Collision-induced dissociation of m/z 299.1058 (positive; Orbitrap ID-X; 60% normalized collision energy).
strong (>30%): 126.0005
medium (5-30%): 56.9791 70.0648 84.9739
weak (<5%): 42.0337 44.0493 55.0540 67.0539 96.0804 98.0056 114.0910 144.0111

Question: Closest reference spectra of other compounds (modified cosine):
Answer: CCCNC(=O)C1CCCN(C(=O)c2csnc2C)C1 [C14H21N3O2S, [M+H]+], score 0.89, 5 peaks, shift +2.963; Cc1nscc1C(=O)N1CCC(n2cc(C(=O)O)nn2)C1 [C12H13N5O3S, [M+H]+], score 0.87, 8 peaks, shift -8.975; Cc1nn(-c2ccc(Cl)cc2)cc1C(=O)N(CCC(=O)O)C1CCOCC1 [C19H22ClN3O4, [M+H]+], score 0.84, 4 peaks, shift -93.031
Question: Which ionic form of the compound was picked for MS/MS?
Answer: [M+H]+
Question: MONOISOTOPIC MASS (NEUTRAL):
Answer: 298.0987
Question: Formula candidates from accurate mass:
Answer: C16H15ClN4 (0.0 ppm), C13H18N2O4S (-0.7 ppm), C10H16F2N2O6 (+3.0 ppm); 18 CHNOPSFCl formulas within 5 ppm
Question: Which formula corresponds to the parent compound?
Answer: C13H18N2O4S
Question: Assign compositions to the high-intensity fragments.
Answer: 126.0005 C5H4NOS+, 70.0648 C4H8N+
Question: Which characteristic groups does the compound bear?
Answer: carboxylic acid, amide
Question: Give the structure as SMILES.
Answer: Cc1nscc1C(=O)N(CCC(=O)O)CC1CCCO1
